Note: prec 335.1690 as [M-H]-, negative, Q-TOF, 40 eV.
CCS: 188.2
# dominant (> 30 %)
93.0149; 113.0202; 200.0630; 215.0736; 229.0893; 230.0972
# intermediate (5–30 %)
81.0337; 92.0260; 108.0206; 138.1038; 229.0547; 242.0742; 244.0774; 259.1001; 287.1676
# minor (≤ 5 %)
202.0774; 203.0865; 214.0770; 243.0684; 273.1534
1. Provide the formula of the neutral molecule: C17H22F2N4O
2. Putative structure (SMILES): CC(c1cc(F)ccc1F)N(C)C(=O)Nc1cnn(C(C)(C)C)c1
